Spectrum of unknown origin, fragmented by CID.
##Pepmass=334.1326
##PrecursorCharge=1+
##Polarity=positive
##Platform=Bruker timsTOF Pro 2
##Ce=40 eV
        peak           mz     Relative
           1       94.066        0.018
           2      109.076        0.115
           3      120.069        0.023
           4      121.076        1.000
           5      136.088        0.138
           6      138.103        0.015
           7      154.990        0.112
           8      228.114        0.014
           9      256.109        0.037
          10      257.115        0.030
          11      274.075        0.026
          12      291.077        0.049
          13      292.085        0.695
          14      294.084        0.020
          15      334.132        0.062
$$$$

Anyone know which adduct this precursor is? [M+H]+. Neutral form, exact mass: 333.1244. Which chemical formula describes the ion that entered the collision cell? C17H21ClN3O2+. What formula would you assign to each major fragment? 292.085 C14H15ClN3O2+, 154.990 C7H4ClO2+, 136.088 C7H10N3+, 121.076 C7H9N2+, 109.076 C6H9N2+. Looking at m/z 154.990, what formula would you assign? C7H4ClO2+. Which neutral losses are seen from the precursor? C3H6 (propene) to 292.085. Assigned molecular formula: C17H20ClN3O2. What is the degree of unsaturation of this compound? 9. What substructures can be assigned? amide, benzene ring, imidazole, aryl chloride. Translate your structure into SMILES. CC(C)Oc1cccc(C(=O)NCc2cnc3n2CCC3)c1Cl.
